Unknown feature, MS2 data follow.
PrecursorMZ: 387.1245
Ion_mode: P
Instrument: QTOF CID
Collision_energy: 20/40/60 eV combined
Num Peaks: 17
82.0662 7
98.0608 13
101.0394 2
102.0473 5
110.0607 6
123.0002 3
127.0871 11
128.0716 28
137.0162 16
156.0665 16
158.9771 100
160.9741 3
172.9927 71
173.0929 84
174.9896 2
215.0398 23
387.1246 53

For [M+H]+ the neutral molecule weighs 387.1245 - 1.0073 = 386.1172.
Exam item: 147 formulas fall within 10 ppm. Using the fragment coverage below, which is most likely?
C14H19FN6O4S -0.1 ppm, 99%
C15H23N4O4PS -1.4 ppm, 100%
C18H24Cl2N2O3 +2.1 ppm, 99%
Rather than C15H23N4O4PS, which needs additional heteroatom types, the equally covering C18H24Cl2N2O3 is selected (+2.1 ppm, RDBE 7).
Fragment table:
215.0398 C11H13Cl2+, loss of C7H12N2O3
173.0929 C7H13N2O3+, loss of C11H12Cl2
156.0665 C7H10NO3+, loss of C11H15Cl2N
128.0716 C6H10NO2+, loss of C12H15Cl2NO
127.0871 C6H11N2O+, loss of C12H14Cl2O2
110.0607 C6H8NO+, loss of C12H17Cl2NO2
98.0608 C5H8NO+, loss of C13H17Cl2NO2
82.0662 C5H8N+, loss of C13H17Cl2NO3
Our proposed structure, C(=O)(NC(CC)(CC)c1ccc(Cl)c(Cl)c1)C1CCC(C(=O)O)NC1, matches the formula C18H24Cl2N2O3.
